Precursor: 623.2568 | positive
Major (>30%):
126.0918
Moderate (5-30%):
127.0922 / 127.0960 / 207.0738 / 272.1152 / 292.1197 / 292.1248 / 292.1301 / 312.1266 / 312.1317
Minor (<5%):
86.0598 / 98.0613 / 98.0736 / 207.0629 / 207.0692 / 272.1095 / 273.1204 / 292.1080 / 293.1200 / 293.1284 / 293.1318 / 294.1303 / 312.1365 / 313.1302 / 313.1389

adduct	[2M+H]+
formula	C15H16F3N3O
fragments	312.1317 C15H17F3N3O+, 126.0918 C7H12NO+, 98.0613 C5H8NO+
rdbe	8
smiles	N#Cc1ccc(C(F)(F)F)c(NCCCN2CCCC2=O)c1
name	3-{[3-(2-oxopyrrolidin-1-yl)propyl]amino}-4-(trifluoromethyl)benzonitrile
instrument	Bruker timsTOF Pro 2
collision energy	40 eV
ccs	225.2
